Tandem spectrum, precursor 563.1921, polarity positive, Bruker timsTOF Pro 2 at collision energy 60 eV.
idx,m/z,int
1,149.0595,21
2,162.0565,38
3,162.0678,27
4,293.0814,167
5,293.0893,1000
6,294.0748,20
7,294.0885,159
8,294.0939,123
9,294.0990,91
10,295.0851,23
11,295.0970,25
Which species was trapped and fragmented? [2M+Na]+. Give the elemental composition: C15H14N2O3. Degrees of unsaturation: 10. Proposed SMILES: Cc1ccn(Cc2nc(-c3ccco3)oc2C)c(=O)c1. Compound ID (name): 1-{[2-(furan-2-yl)-5-methyl-1,3-oxazol-4-yl]methyl}-4-methyl-1,2-dihydropyridin-2-one.
